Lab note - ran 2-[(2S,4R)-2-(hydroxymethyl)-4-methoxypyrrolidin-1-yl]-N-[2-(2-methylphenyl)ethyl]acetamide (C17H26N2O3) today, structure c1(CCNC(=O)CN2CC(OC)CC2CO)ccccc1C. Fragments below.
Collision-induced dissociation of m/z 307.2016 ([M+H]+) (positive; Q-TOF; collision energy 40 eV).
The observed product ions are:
abundant, > 30 % at m/z 144.102.
less abundant, 5–30 % at m/z 86.060; 112.076.
low abundance, ≤ 5 % at m/z 82.065; 83.049; 84.081; 94.066; 114.091; 119.086.
